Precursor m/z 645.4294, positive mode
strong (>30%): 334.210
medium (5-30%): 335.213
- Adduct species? [2M+Na]+
- Formula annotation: C16H29N3O3
- Precursor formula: C32H58N6NaO6+
- MS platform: Bruker timsTOF Pro 2
- Collision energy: 20 eV
- Collision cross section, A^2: 248.8
